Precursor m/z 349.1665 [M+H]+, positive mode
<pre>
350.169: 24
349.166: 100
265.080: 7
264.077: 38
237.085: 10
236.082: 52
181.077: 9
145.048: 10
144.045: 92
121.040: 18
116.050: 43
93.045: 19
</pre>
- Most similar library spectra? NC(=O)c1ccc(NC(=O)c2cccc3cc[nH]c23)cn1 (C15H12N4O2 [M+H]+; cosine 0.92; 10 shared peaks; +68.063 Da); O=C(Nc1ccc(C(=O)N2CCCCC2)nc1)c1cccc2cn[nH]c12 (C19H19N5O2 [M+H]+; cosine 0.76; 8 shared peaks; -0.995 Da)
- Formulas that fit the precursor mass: C17H29FO2S2 (-0.2 ppm), C20H20N4O2 (+1.7 ppm), C14H27F3O4S (+2.9 ppm), C13H17FN10O (+6.1 ppm); 64 CHNOPSFCl formulas within 10 ppm
- Elemental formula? C20H20N4O2
- Report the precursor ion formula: C20H21N4O2+
- Assign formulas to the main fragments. 264.077 C15H10N3O2+, 236.082 C14H10N3O+, 144.045 C9H6NO+, 121.040 C6H5N2O+, 116.050 C8H6N+, 93.045 C5H5N2+
- Groups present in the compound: amide; benzene ring; pyridine; indole; piperidine
- Suggested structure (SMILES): O=C(Nc1ccc(C(=O)N2CCCCC2)nc1)c1cccc2cc[nH]c12
- Instrument: Bruker timsTOF Pro 2
- CE: stepped 20/40/60 eV
- Collision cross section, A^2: 191.7
